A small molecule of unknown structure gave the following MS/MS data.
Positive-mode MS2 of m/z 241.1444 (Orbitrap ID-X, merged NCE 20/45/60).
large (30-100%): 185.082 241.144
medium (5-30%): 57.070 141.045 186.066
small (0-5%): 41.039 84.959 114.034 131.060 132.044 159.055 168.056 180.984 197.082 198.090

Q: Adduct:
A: [M+H]+
Q: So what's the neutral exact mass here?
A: 240.1375
Q: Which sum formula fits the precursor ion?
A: C14H17N4+
Q: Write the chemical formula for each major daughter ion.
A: 185.082 C10H9N4+; 57.070 C4H9+
Q: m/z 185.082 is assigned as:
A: C10H9N4+
Q: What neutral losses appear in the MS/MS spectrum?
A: C4H8 (butene) to 185.082
Q: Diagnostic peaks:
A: 57.070 = butyl cation
Q: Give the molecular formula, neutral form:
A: C14H16N4
Q: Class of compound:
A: Imidazoquinolines
Q: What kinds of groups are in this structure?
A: aniline nitrogen, benzene ring, pyridine, imidazole
Q: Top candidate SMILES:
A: CC(C)Cn1cnc2c(N)nc3ccccc3c21
Q: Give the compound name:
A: Imiquimod
